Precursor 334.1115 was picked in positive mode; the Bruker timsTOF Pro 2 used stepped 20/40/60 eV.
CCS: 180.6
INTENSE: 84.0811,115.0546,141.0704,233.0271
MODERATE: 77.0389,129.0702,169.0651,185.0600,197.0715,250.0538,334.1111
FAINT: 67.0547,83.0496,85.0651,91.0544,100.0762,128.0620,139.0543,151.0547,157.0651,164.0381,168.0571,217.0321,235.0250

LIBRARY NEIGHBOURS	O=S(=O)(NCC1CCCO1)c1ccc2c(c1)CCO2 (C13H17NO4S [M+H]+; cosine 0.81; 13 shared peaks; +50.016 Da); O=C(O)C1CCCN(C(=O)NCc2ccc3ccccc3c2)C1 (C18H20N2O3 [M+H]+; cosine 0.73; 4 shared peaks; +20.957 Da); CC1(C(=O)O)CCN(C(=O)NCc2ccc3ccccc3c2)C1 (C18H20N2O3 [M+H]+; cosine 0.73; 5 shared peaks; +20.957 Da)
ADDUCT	[M+H]+
CANDIDATE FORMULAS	C12H14F3N5O3 (-2.0 ppm), C17H19NO4S (+2.2 ppm), C16H22Cl2FNO (-6.1 ppm); 68 CHNOPSFCl formulas within 10 ppm
FORMULA	C17H19NO4S
FRAGMENTS	233.0271 C12H9O3S+; 141.0704 C11H9+; 84.0811 C5H10N+
SMILES	c1cccc(Oc2ccc(S(=O)(=O)NCC3CCCO3)cc2)c1
